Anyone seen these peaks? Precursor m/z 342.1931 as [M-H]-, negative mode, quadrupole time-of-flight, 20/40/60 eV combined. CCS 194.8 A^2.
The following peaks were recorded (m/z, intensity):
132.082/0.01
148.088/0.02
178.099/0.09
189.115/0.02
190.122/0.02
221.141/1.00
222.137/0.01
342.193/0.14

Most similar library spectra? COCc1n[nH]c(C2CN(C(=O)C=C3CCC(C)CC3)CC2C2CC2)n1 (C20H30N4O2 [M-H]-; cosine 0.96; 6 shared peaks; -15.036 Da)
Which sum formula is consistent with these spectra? C18H25N5O2
Identify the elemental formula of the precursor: C18H24N5O2-
Fragment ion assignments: 221.141 C11H17N4O-, 178.099 C9H12N3O-
Name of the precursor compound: 5-[(3R,4R)-4-cyclopropyl-1-(2-ethyl-1H-pyrrole-3-carbonyl)pyrrolidin-3-yl]-3-(methoxymethyl)-1H-1,2,4-triazole
What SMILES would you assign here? CCc1[nH]ccc1C(=O)N1CC(c2nc(COC)n[nH]2)C(C2CC2)C1
